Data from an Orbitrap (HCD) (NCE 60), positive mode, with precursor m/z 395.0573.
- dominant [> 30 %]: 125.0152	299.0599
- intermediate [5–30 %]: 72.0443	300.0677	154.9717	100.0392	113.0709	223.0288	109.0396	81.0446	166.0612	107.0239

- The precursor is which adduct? [M+H]+
- So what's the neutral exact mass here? 394.0503
- Assigned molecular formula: C16H15ClN4O4S
- Fragment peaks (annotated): 299.0599 C14H11N4O2S+; 125.0152 C7H6Cl+
- Contained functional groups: ester; methoxy; benzene ring; imidazole; pyrimidine; aryl chloride
- Give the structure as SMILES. COC(=O)Cn1c(Sc2cccc(Cl)c2)nc2c(=O)n(C)c(=O)n(C)c21
- Identify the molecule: methyl {8-[(3-chlorophenyl)sulfanyl]-1,3-dimethyl-2,6-dioxo-1,2,3,6-tetrahydro-9H-purin-9-yl}acetate
